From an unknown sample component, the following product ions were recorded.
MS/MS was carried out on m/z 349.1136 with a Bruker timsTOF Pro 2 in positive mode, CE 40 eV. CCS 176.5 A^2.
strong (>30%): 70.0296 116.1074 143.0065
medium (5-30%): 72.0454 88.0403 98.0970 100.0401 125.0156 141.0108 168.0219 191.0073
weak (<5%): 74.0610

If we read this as [M+H]+, the neutral should be 349.1136 - 1.0073 = 348.1063 Da.
Mass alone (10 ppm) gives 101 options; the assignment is C15H19ClF2N2O3, error +3.2 ppm, RDBE 6.
Product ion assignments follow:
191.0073 C8H6ClF2O+, loss of C7H14N2O2
116.1074 C6H14NO+, loss of C9H6ClF2NO2
100.0401 C4H6NO2+, loss of C11H14ClF2NO
88.0403 C3H6NO2+, loss of C12H14ClF2NO
70.0296 C3H4NO+, loss of C12H16ClF2NO2
Fragment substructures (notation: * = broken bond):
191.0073 *Cc1cc(Cl)ccc1OC(F)F
116.1074 *N1CCOCC1CC
ID: CCC1COCCN1C(=O)NCc1cc(Cl)ccc1OC(F)F  FORMULA: C15H19ClF2N2O3
